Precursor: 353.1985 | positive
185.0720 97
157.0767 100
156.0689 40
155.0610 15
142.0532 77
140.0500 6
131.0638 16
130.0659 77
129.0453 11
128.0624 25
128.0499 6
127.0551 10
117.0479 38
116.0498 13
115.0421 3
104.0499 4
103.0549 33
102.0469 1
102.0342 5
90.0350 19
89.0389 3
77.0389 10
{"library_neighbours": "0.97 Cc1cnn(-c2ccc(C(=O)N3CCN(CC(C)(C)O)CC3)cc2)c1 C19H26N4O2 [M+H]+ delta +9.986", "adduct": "[M+H]+", "neutral_mass": "352.1899", "formula": "C20H24N4O2", "precursor_ion": "C20H25N4O2+", "fragments": "185.0720 C11H9N2O+; 157.0767 C10H9N2+; 156.0689 C10H8N2+; 142.0532 C9H6N2+; 130.0659 C9H8N+", "smiles": "c1cc(-n2cc(C)cn2)ccc1C(=O)N1CCC(NC(=O)C2CC2)CC1", "instrument": "Bruker timsTOF Pro 2", "collision_energy": "60 eV"}
